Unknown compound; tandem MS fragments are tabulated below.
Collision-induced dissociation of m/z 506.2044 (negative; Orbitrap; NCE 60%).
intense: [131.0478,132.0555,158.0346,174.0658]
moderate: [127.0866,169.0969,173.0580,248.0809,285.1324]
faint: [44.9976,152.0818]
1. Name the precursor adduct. [M+HCOO]-
2. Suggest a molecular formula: C25H27N5O4
3. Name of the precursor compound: N-[4-(5-{1-[2-(4-ACETAMIDOPHENYL)ACETYL]PIPERIDIN-3-YL}-1,2,4-OXADIAZOL-3-YL)PHENYL]ACETAMIDE
4. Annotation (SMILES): CC(=O)Nc1ccc(CC(=O)N2CCCC(c3nc(-c4ccc(NC(C)=O)cc4)no3)C2)cc1
